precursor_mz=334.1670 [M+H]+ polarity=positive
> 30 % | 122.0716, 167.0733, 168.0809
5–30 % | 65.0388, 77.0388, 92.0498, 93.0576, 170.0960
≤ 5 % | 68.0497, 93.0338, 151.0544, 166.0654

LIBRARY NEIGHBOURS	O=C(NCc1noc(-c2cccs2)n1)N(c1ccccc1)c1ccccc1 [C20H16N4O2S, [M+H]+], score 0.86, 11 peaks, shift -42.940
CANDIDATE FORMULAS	C13H24ClF4N3 (+0.7 ppm), C8H22ClF2N9O (-2.0 ppm), C19H19N5O (+2.3 ppm), C8H25ClFN9S (-8.7 ppm); 35 CHNOPSFCl formulas within 10 ppm
FORMULA	C19H19N5O
FRAGMENTS	168.0809 C12H10N+, 167.0733 C12H9N+, 122.0716 C6H8N3+, 93.0576 C6H7N+, 92.0498 C6H6N+
DIAGNOSTIC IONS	77.0388 = phenyl
SMILES	O=C(NC1CCCn2ncnc21)N(c1ccccc1)c1ccccc1
INSTRUMENT	Bruker timsTOF Pro 2
COLLISION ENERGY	60 eV
CCS	182.2
